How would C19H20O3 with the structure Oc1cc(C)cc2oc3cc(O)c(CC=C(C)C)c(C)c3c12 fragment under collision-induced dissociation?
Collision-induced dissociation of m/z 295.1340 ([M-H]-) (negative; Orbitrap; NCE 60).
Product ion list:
strong (>30%): 225.0550 239.0705 251.0703
medium (5-30%): 196.0525 197.0603 210.0681 211.0759 224.0470 226.0629 237.0549 238.0628 240.0783
weak (<5%): 183.0814 209.0601 212.0470 223.0757 250.0625 252.0777 265.0854
